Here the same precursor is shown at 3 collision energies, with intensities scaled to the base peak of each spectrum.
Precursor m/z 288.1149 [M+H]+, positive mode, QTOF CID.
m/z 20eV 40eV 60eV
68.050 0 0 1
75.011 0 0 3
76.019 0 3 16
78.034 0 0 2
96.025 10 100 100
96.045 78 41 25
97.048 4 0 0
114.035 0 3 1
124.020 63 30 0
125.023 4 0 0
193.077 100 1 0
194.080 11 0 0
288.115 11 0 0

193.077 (C10H10FN2O+) rules the low-energy spectrum, and 96.025 (C5H3FN+) rules the high-energy one.
Fragments: 193.077 C10H10FN2O+, 124.020 C6H3FNO+, 96.045 C5H6NO+, 96.025 C5H3FN+
Formula: C15H14FN3O2
Smiles: O=C(c1ccc(F)cn1)N1CCC(Oc2ccncc2)C1
